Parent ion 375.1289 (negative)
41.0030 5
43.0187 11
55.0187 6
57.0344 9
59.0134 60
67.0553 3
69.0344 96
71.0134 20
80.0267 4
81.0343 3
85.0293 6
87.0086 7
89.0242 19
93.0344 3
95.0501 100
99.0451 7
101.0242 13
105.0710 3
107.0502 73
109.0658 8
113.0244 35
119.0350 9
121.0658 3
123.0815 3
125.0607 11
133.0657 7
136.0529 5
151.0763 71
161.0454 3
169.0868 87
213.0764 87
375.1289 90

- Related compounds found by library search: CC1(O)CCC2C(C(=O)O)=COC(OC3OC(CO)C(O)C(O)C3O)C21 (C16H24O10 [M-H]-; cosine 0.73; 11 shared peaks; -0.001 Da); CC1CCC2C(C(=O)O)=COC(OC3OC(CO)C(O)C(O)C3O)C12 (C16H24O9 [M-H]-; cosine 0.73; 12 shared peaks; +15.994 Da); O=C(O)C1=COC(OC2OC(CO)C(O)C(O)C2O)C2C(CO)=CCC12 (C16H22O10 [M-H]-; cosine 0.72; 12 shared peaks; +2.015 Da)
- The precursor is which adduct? [M-H]-
- Possible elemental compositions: C13H21F5N4OS (+1.5 ppm), C16H24O10 (-2.0 ppm), C18H27ClFO3P (-2.3 ppm), C19H27Cl2FO2 (-2.8 ppm), C17H26Cl2F4 (+3.7 ppm); 56 CHNOPSFCl formulas within 5 ppm
- State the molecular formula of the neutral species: C16H24O10
- Write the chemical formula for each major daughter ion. 213.0764 C10H13O5-; 169.0868 C9H13O3-; 151.0763 C9H11O2-; 113.0244 C5H5O3-; 107.0502 C7H7O-; 95.0501 C6H7O-; 69.0344 C4H5O-; 59.0134 C2H3O2-
- Which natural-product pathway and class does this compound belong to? Terpenoids / Monoterpenoids
- What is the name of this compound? 8-Epiloganic acid
- Give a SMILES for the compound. CC1C(O)CC2C(C(=O)O)=COC(OC3OC(CO)C(O)C(O)C3O)C21
- Which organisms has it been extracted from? Strychnos lucida, Strychnos nux-vomica, Strychnos axillaris, Cistanche tubulosa and 61 more
- Instrument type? Orbitrap ID-X, MSn scans merged into one pseudo-MS2
- Collision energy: merged NCE 20/30/40/60
